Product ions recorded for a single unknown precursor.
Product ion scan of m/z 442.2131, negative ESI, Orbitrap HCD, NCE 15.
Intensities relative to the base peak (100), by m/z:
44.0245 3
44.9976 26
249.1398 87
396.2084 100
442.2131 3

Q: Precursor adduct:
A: [M+HCOO]-
Q: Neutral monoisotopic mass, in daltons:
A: 397.2166
Q: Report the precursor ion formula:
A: C24H29FN3O4-
Q: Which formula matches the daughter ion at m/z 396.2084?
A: C23H27FN3O2-
Q: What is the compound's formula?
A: C23H28FN3O2
Q: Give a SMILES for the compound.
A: CC1(C(=O)NCc2ccc(F)cc2)CCCN(C(=O)NCCc2ccccc2)C1
Q: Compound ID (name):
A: N3-[(4-FLUOROPHENYL)METHYL]-3-METHYL-N1-(2-PHENYLETHYL)PIPERIDINE-1,3-DICARBOXAMIDE
